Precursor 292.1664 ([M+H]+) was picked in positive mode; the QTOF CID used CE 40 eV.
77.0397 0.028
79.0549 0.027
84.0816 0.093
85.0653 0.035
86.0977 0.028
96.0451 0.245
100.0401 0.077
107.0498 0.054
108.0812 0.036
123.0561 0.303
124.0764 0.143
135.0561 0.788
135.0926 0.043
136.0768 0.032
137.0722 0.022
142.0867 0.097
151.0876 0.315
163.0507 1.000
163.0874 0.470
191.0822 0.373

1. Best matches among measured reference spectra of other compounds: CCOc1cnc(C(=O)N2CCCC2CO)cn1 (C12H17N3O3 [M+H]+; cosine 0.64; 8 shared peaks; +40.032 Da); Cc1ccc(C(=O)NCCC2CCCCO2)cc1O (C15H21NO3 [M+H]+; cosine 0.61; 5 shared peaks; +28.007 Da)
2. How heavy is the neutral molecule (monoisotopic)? 291.1583
3. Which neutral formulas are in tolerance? C8H21N9OS (+0.5 ppm), C12H22FN3O4 (-1.1 ppm), C15H21N3O3 (+2.9 ppm), C10H21F4N3O2 (+7.3 ppm), C10H19F2N7O (-9.6 ppm); 15 CHNOPSFCl formulas within 10 ppm
4. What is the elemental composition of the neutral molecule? C15H21N3O3
5. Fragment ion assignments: 163.0874 C9H11N2O+; 163.0507 C8H7N2O2+; 135.0561 C7H7N2O+
6. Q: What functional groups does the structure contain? amide, pyrimidine
7. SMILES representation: O=C(Cn1cnc(C2CCC2)cc1=O)NCC1CCCO1
